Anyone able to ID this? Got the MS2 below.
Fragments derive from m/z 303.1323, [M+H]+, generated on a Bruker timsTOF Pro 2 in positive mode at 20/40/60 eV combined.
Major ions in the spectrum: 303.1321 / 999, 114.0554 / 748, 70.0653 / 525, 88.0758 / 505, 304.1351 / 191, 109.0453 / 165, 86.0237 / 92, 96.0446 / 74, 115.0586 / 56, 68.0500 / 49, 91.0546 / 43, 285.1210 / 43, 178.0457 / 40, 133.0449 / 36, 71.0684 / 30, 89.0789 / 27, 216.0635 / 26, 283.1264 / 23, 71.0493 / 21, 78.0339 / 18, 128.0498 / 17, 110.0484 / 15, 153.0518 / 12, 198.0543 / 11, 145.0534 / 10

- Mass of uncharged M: 302.1242
- Give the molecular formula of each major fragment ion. 285.1210 C14H16F3N2O+, 114.0554 C5H8NO2+, 96.0446 C5H6NO+, 91.0546 C7H7+, 88.0758 C4H10NO+, 86.0237 C3H4NO2+, 70.0653 C4H8N+, 68.0500 C4H6N+
- Fragment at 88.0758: C4H10NO+
- Notable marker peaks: 91.0546 = benzyl/tropylium, 70.0653 = pyrrolinium (proline/pyrrolidine immonium)
- What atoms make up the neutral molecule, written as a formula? C14H17F3N2O2
- rdbe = 6
- What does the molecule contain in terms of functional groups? alcohol; urea; benzene ring; pyrrolidine; trifluoromethyl
- Annotation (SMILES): O=C(NC(Cc1ccccc1)C(F)(F)F)N1CCC(O)C1
- Which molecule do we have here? 3-hydroxy-N-(1,1,1-trifluoro-3-phenylpropan-2-yl)pyrrolidine-1-carboxamide
